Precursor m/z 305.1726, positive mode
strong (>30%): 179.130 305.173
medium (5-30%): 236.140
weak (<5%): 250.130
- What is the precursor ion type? [M+H]+
- Empirical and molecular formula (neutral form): C14H20N6O2
- Which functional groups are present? amide, tertiary amine, piperidine
- Canonical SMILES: Cc1cc(NC(=O)CN2CCCC(Cn3cncn3)C2)on1
- MS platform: Bruker timsTOF Pro 2
- CE: 20 eV
- CCS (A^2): 172.5
